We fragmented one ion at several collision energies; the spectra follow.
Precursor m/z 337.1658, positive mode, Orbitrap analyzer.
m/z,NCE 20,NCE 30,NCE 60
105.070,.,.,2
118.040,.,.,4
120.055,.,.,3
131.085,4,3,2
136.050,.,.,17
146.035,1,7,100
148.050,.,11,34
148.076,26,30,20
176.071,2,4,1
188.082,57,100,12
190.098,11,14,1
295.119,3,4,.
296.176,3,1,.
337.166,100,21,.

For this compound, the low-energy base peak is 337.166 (C19H21N4O2+) and the high-energy base peak is 146.035 (C7H4N3O+).
Q: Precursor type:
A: [M+H]+
Q: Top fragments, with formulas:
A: 190.098 C10H12N3O+; 188.082 C10H10N3O+; 148.076 C9H10NO+; 148.050 C7H6N3O+; 146.035 C7H4N3O+
Q: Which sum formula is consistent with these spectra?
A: C19H20N4O2
Q: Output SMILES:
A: c1c(C(=O)N2CCc3ccc(O)cc3C2)cnc2c1cnn2C(C)C
